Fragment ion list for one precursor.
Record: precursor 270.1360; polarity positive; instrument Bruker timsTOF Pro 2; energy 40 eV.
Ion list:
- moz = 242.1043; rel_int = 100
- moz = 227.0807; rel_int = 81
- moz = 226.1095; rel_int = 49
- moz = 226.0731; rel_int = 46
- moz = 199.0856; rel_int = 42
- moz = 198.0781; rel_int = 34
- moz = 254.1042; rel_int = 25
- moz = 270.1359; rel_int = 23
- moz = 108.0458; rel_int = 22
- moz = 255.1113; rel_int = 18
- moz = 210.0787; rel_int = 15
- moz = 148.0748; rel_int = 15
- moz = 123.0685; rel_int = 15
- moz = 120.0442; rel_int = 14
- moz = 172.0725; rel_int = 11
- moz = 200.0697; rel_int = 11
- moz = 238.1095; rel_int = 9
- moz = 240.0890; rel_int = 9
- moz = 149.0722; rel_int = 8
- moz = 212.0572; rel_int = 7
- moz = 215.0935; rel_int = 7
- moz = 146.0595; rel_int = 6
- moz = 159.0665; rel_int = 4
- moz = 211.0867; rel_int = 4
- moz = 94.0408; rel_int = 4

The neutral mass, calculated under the [M+H]+ assumption, is 270.1360 - 1.0073 = 269.1287 Da.
Formula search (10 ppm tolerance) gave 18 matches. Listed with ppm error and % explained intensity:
C6H17ClFN9 +2.9 ppm, 59%
C14H15N5O +4.0 ppm, 90%
C10H20FNO6 +4.7 ppm, 85%
best_formula=C14H15N5O ppm_error=+4.0 rdbe=10
Identify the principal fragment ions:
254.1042 C13H12N5O+, loss of CH4
242.1043 C12H12N5O+, loss of ethylene (C2H4)
227.0807 C11H9N5O+, loss of C3H7
226.1095 C12H12N5+, loss of C2H4O
226.0731 C11H8N5O+, loss of C3H8
198.0781 C10H8N5+, loss of C4H8O
108.0458 C6H6NO+, loss of C8H10N4
Explained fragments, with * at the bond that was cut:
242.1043 *n1cnc2c(Nc3ccc(OC)cc3)ncnc21
227.0807 *Oc1ccc(Nc2ncnc3c2ncn3*)cc1
226.1095 *Cn1cnc2c(Nc3ccc(*)cc3)ncnc21
226.0731 *Oc1ccc(Nc2ncnc3c2ncn3*)cc1
Conclusion: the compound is CCn1cnc2c(Nc3ccc(OC)cc3)ncnc21, formula C14H15N5O.
